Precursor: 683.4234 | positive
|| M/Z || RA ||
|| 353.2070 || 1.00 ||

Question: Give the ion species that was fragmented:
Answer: [2M+Na]+
Question: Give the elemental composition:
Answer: C17H26N6O
Question: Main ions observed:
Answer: 353.2070 C17H26N6NaO+
Question: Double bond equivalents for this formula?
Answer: 8
Question: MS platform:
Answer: Bruker timsTOF Pro 2
Question: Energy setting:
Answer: 40 eV
Question: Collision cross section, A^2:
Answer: 277.7
